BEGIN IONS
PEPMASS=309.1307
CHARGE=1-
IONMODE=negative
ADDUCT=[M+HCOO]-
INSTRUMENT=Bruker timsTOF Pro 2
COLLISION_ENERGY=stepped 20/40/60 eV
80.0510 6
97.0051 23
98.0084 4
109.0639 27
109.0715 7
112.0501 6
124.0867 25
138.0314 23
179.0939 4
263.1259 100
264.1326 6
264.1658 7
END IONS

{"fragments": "263.1259 C11H15N6O2-, 138.0314 C5H4N3O2-, 124.0867 C6H10N3-", "formula": "C11H16N6O2", "rdbe": "7", "groups": "urea, pyrazole", "smiles": "CCc1cc(NC(=O)NCc2nc(C)no2)n(C)n1"}
